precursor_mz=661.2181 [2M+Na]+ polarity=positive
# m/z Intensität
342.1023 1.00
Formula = C16H15F2N3O2
Fragments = 342.1023 C16H15F2N3NaO2+
Instrument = Bruker timsTOF Pro 2
Collision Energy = 20/40/60 eV combined
Ccs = 254.8
